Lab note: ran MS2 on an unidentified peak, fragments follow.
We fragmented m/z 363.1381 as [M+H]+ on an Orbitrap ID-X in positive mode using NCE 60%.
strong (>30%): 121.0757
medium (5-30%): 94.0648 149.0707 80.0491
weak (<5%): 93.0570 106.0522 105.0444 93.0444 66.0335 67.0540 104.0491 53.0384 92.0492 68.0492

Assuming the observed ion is [M+H]+, M is 363.1381 - 1.0073 = 362.1308 Da.
52 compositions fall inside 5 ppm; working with C18H20ClFN4O (-0.4 ppm; RDBE 10).
Diagnostic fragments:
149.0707 C8H9N2O+, loss of C10H12ClFN2
121.0757 C7H9N2+, loss of C11H12ClFN2O
106.0522 C6H6N2+, loss of C12H15ClFN2O
105.0444 C6H5N2+, loss of C12H16ClFN2O
93.0444 C5H5N2+, loss of C13H16ClFN2O
80.0491 C5H6N+, loss of C13H15ClFN3O
Verdict: N-[1-(4-chloro-3-fluorophenyl)pyrrolidin-3-yl]-5-cyclopropyl-1-methyl-1H-pyrazole-4-carboxamide, formula C18H20ClFN4O, SMILES Cn1ncc(C(=O)NC2CCN(c3ccc(Cl)c(F)c3)C2)c1C1CC1.
